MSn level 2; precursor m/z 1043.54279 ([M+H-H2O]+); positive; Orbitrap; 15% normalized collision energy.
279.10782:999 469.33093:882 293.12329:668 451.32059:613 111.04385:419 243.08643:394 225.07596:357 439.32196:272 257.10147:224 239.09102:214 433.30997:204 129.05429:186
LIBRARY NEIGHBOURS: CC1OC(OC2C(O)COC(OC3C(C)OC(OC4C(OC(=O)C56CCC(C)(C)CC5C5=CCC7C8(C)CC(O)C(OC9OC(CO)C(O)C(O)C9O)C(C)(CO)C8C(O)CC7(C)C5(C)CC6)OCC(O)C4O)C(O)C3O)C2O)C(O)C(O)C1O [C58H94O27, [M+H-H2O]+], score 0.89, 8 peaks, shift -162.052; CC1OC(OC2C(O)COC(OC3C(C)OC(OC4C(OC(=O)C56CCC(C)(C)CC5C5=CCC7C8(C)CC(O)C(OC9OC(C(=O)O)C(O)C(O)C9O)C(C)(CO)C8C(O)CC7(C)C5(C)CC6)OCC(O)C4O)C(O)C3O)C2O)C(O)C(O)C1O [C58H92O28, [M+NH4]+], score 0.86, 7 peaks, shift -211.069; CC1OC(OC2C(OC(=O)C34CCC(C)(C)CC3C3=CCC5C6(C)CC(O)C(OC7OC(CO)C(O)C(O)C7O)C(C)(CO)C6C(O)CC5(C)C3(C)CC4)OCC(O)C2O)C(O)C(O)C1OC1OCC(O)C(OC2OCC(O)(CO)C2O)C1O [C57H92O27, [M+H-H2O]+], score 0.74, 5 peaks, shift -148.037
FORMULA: C52H84O22
SMILES: C1OC(OC(=O)C23CCC(C)(C)CC2C2=CCC4C5(C)CC(O)C(O)C(C)(CO)C5C(O)CC4(C)C2(C)CC3)C(OC2OC(C)C(OC3OCC(O)C(OC4OC(C)C(O)C(O)C4O)C3O)C(O)C2O)C(O)C1O
